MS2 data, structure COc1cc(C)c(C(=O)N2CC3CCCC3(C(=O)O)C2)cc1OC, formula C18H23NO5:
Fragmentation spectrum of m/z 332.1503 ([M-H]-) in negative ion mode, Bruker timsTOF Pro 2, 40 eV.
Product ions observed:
| ProductMz | Rel. Int. |
| ----- | ----- |
| 93.034 | 30 |
| 121.029 | 424 |
| 136.053 | 1000 |
| 151.077 | 824 |
| 164.049 | 31 |
| 177.043 | 246 |
| 179.060 | 40 |
| 192.067 | 783 |
| 194.083 | 147 |
| 214.124 | 24 |
| 257.103 | 23 |
| 258.114 | 153 |
| 272.128 | 64 |
| 273.137 | 22 |
| 288.160 | 427 |
| 332.149 | 51 |
